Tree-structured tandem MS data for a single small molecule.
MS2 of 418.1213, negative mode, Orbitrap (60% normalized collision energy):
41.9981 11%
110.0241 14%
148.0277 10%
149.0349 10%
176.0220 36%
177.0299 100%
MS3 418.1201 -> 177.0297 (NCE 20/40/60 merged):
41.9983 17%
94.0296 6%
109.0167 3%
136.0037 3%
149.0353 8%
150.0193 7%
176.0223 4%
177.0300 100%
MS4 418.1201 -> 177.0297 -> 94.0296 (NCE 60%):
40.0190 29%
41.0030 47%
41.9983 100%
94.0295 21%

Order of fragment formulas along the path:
C20H18F2N3O5- -(C12H13F2NO2)-> C8H5N2O3- -(C3HNO2)-> C5H4NO-
adduct	[M-H]-
formula	C20H19F2N3O5
name	Dolutegravir
smiles	Fc1cc(F)ccc1CNC(=O)c1cn2c(c(O)c1=O)C(=O)N1C(C)CCOC1C2
